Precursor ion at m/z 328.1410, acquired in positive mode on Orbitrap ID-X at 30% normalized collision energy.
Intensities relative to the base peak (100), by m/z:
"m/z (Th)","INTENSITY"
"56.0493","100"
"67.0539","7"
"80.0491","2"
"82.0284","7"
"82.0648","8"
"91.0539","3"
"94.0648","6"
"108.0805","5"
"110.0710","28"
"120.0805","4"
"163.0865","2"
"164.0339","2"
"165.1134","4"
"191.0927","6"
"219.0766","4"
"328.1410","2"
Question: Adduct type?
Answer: [M+H]+
Question: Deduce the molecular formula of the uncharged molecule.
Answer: C16H17N5O3
Question: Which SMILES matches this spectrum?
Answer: c12ccc(NC(=O)N3CC(n4cc(C5CC5)nn4)C3)cc1OCO2
